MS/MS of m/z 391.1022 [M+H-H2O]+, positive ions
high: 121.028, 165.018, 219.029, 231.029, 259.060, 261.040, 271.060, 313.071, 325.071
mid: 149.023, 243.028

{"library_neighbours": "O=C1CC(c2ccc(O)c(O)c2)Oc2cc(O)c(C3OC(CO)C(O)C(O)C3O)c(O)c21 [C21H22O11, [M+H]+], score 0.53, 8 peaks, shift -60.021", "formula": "C19H20O10", "fragments": "313.071 C17H13O6+, 231.029 C12H7O5+, 219.029 C11H7O5+", "rdbe": "10", "smiles": "O=C(c1ccc(O)cc1)c1c(O)cc(O)c(C2OC(CO)C(O)C(O)C2O)c1O", "name": "Iriflophenone 3-C-glucoside", "reported_from": "Aquilaria sinensis", "instrument": "Orbitrap ID-X", "collision_energy": "NCE 30"}
